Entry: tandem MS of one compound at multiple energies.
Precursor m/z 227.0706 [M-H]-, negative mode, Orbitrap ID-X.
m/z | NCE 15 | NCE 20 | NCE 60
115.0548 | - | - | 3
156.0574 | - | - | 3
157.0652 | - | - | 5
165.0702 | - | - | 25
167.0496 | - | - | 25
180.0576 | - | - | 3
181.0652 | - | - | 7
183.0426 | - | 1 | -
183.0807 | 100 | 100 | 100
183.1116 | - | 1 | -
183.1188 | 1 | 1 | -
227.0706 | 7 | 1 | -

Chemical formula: C14H12O3. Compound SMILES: O=C(O)C1COc2ccc3ccccc3c2C1.
